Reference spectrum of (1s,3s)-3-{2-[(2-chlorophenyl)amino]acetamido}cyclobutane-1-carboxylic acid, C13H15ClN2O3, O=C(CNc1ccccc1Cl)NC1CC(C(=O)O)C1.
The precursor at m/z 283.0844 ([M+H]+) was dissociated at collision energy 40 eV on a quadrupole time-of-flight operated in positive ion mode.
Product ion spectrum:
ms2 <- data.frame(productMz = c(140.0266, 77.0391, 98.0605),
  I = c(1.00, 0.07, 0.06))
